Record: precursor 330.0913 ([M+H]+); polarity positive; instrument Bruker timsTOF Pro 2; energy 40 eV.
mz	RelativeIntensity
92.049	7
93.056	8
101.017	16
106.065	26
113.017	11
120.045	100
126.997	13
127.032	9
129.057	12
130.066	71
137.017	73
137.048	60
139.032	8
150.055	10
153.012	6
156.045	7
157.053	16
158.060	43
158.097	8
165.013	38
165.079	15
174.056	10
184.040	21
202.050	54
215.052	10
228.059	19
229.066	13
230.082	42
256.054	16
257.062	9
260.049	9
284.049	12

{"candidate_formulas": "C11H18F3N3OS2 (-1.0 ppm), C16H15N3O3S (+1.9 ppm), C12H19F3NO2PS (+4.3 ppm); 70 CHNOPSFCl formulas within 10 ppm", "formula": "C16H15N3O3S", "fragments": "137.017 C6H5N2S+, 130.066 C9H8N+, 120.045 C7H6NO+", "smiles": "CCOC(=O)c1ccc(NCc2cc(=O)n3ccsc3n2)cc1"}
